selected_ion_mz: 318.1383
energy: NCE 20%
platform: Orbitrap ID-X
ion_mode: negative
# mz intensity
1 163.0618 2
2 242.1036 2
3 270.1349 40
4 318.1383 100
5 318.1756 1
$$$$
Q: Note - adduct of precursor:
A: [M-H]-
Q: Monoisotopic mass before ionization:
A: 319.1467
Q: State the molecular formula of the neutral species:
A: C15H21N5OS
Q: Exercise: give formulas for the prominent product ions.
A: 270.1349 C14H16N5O-
Q: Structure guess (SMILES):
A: CSCCC(C(=O)Nc1n[nH]c(C2CCC2)n1)n1cccc1
